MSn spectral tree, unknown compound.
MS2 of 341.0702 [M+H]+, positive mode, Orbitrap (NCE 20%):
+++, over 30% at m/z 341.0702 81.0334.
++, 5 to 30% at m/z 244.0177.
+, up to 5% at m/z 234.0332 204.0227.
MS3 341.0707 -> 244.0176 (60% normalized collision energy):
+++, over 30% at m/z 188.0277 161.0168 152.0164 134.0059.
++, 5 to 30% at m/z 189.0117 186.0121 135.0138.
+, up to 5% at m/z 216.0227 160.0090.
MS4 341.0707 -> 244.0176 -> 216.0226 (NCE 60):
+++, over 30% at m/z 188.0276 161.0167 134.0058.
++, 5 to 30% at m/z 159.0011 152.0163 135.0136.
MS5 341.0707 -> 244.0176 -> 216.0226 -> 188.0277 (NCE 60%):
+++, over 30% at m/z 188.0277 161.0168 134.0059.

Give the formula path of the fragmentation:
C16H13N4O3S+ -(C5H7NO)-> C11H6N3O2S+ -(CO)-> C10H6N3OS+ -(CO)-> C9H6N3S+
- State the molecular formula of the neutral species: C16H12N4O3S
- Structure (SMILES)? O=C(Cn1cnc2c(sc3ncccc32)c1=O)NCc1ccco1
- Name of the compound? N-(2-furylmethyl)-2-(4-oxopyrido[3',2':4,5]thieno[3,2-d]pyrimidin-3(4H)-yl)acetamide
